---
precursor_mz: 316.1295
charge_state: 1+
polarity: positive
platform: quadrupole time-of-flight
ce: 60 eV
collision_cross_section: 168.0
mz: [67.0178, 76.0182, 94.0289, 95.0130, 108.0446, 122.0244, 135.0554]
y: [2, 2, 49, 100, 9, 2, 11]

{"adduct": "[M+H]+", "formula": "C16H17N3O4", "smiles": "CNC(=O)c1cc(OC2CCN(C(=O)c3ccco3)C2)ccn1"}
